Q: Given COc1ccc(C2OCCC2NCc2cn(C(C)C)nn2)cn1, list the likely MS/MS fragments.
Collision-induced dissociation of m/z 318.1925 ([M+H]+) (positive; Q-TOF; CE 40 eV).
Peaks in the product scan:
Abundant [> 30 %]:
80.0497 [C5H6N+]; 81.0573 [C5H7N+]; 122.0605 [C7H8NO+]; 150.0554 [C8H8NO2+]
Less abundant [5–30 %]:
77.0387; 94.0658 [C6H8N+]; 96.0810 [C6H10N+]; 133.0526 [C6H5N4+]; 148.0759 [C9H10NO+]; 150.0922 [C9H12NO+]; 160.0770 [C10H10NO+]; 163.0629 [C7H7N4O+]; 165.1029 [C9H13N2O+]; 177.1023 [C10H13N2O+]; 178.0865 [C10H12NO2+]; 195.1136 [C10H15N2O2+]
